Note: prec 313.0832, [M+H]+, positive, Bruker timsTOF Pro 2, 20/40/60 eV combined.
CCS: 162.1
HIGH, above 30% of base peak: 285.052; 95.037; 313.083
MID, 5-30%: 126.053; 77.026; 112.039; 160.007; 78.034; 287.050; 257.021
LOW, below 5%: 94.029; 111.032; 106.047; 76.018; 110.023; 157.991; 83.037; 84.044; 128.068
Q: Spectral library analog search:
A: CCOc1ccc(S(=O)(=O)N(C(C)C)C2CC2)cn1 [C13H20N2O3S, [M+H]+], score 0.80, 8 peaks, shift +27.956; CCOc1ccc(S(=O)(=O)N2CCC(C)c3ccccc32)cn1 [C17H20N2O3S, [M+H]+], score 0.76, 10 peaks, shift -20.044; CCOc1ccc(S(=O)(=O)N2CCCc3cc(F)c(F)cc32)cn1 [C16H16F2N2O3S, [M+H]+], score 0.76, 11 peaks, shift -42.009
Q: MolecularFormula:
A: C11H15F3N2O3S
Q: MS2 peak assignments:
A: 285.052 C9H12F3N2O3S+; 257.021 C7H8F3N2O3S+; 160.007 C5H6NO3S+; 126.053 C4H7F3N+; 95.037 C5H5NO+; 94.029 C5H4NO+; 78.034 C5H4N+; 77.026 C5H3N+
Q: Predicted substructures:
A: sulfonamide; pyridine; trifluoromethyl
Q: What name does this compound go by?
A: 6-ethoxy-N-ethyl-N-(2,2,2-trifluoroethyl)pyridine-3-sulfonamide
Q: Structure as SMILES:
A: CCOc1ccc(S(=O)(=O)N(CC)CC(F)(F)F)cn1
